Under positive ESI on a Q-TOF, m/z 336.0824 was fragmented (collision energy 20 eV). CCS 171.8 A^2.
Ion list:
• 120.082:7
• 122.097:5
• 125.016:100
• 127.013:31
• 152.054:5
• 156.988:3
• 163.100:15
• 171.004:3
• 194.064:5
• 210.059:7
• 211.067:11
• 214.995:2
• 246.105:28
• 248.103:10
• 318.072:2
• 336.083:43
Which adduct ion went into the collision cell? [M+H]+. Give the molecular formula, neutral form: C17H18ClNO2S. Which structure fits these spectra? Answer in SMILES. Cc1cccc(C)c1NC(=O)CS(=O)Cc1cccc(Cl)c1.
